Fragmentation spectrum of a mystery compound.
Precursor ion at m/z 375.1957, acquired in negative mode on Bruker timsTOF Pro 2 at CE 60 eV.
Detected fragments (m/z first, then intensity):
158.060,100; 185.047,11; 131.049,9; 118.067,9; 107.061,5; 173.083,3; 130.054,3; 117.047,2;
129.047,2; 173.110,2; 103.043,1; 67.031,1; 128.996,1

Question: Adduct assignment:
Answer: [M-H]-
Question: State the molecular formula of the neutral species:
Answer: C21H24N6O
Question: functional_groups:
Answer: amide, aniline nitrogen, benzene ring, pyridine, piperidine
Question: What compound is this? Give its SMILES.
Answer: Cc1ccc(N2CCC(C(=O)Nc3ccc(-c4ncn(C)n4)cc3)CC2)nc1
